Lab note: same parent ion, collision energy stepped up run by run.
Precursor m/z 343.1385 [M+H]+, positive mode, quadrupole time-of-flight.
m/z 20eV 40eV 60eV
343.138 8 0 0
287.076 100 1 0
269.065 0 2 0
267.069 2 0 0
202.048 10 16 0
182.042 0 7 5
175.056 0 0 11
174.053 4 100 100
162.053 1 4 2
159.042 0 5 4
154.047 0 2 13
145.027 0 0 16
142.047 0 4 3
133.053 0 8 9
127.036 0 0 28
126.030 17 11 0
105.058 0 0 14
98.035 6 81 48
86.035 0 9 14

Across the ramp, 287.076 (C11H10F3N4O2+) is the base peak at the low end and 174.053 (C8H7F3N+) at the high end.
1. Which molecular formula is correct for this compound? C15H17F3N4O2
2. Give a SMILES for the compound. CC(C)(C)n1ncn(CC(=O)Nc2ccc(C(F)(F)F)cc2)c1=O
